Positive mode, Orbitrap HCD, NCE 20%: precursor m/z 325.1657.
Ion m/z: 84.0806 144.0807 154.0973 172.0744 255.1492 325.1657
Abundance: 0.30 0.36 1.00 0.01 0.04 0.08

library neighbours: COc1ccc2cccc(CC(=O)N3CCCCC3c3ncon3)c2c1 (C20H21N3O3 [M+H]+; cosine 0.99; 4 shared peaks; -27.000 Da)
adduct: [M+H]+
candidate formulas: C10H21F5N4O2 (-0.1 ppm), C18H20N4O2 (-0.6 ppm), C9H22FN8O2P (-1.0 ppm), C13H20F4N4O (+3.4 ppm); 18 CHNOPSFCl formulas within 5 ppm
formula: C18H20N4O2
precursor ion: C18H21N4O2+
smiles: Cc1cccc2c(CC(=O)N3CCCCC3c3ncon3)c[nH]c12
